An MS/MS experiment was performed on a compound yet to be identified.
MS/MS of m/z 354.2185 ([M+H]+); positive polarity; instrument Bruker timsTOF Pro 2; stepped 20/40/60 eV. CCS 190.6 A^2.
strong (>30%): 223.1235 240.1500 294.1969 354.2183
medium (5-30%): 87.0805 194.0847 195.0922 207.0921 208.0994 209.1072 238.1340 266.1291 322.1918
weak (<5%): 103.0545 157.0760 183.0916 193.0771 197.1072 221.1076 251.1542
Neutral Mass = 353.2103
Fragments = 294.1969 C19H24N3+, 266.1291 C16H16N3O+, 240.1500 C15H18N3+, 223.1235 C15H15N2+, 87.0805 C5H11O+
Formula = C21H27N3O2
Rdbe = 10
Smiles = C(CCC)(OC)C(=O)N1CCC(c2nccc(-c3ccccc3)n2)CC1
